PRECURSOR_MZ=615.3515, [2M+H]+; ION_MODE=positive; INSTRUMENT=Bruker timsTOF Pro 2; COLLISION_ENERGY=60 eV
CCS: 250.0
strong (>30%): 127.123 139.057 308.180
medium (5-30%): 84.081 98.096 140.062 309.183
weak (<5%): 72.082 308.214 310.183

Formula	C16H25N3OS
Diagnostic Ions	84.081 = tetrahydropyridinium (piperidine type)
Rdbe	6
Smiles	Cc1cc(C(C)NC(=O)N2CCN3CCC2CC3)c(C)s1
